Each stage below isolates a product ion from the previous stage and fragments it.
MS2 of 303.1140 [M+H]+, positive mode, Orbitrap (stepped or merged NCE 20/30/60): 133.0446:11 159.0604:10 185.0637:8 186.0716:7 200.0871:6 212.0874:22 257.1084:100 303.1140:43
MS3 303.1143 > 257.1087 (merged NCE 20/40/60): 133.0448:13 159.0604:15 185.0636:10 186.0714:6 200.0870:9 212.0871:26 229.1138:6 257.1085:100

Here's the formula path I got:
C16H16FN2O3+ -(CH2O2)-> C15H14FN2O+
Which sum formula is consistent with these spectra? C16H15FN2O3
Structure, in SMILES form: O=C(NCCCc1cccc(F)c1)c1ccnc(C(=O)O)c1
